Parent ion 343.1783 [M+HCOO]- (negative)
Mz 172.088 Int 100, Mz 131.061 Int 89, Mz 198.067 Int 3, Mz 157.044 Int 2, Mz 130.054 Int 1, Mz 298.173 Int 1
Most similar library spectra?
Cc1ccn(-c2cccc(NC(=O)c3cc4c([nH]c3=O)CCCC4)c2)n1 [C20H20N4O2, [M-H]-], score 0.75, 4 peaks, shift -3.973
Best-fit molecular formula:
C17H22N4O
Assign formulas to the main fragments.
172.088 C10H10N3-
What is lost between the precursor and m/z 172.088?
C8H13NO3
Substructures:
urea, benzene ring, pyrazole
Annotation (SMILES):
CCC1(NC(=O)Nc2cn(-c3ccccc3)nc2C)CCC1
Which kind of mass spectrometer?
Bruker timsTOF Pro 2
CE:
40 eV
Collision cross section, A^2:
190.8
